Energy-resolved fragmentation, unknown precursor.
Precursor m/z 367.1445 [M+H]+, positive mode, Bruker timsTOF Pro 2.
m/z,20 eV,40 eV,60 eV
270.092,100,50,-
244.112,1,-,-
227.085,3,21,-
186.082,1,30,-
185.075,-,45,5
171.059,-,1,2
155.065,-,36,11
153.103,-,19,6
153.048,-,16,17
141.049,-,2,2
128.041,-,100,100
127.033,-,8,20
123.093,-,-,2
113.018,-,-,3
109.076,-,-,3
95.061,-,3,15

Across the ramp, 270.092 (C11H16N3O3S+) is the base peak at the low end and 128.041 (C5H8N2S+) at the high end.
FRAGMENTS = 270.092 C11H16N3O3S+; 227.085 C10H15N2O2S+; 186.082 C8H14N2OS+; 185.075 C8H13N2OS+; 155.065 C7H11N2S+; 153.103 C8H13N2O+; 153.048 C7H9N2S+; 128.041 C5H8N2S+
FORMULA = C16H22N4O4S
NAME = 1-[(furan-2-yl)methyl]-3-(2-{[1-(2-methoxyethyl)-4,5-dimethyl-1H-imidazol-2-yl]sulfanyl}acetyl)urea
SMILES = COCCn1c(SCC(=O)NC(=O)NCc2ccco2)nc(C)c1C
